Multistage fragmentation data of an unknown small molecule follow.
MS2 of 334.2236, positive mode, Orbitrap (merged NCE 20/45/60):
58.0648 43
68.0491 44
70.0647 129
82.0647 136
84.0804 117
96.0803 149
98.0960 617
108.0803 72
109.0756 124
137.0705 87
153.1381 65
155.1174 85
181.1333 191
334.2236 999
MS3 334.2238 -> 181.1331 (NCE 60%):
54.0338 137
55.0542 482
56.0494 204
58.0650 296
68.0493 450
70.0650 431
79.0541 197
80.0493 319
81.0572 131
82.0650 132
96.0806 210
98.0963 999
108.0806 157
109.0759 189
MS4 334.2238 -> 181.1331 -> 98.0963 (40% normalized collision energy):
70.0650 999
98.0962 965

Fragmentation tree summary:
C17H28N5O2+ -(C7H11N3O)-> C10H17N2O+ -(C4H5NO)-> C6H12N+
Question: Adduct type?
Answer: [M+H]+
Question: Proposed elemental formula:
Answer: C17H27N5O2
Question: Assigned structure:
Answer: CCN1CCCC(N2CC(NC(=O)Cc3cc(C)nn3C)C2)C1=O
